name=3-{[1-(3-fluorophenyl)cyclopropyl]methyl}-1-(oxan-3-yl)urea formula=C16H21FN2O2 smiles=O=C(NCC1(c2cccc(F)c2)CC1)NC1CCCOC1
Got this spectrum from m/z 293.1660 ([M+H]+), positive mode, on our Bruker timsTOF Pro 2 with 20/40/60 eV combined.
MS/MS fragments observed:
tall (over 30%):
85.0650 [C5H9O+],102.0916 [C5H12NO+],109.0452 [C7H6F+],293.1665 [C16H22FN2O2+]
medium (5 to 30%):
67.0547 [C5H7+],121.0449 [C8H6F+],149.0767 [C10H10F+],166.1030 [C10H13FN+]
short (up to 5%):
83.0295,84.0811 [C5H10N+],101.0391 [C8H5+],124.0563,129.0699 [C10H9+],133.0449 [C9H6F+],134.0529 [C9H7F+],137.0638 [C8H8FN+],145.0977 [C6H13N2O2+],147.0611 [C10H8F+]
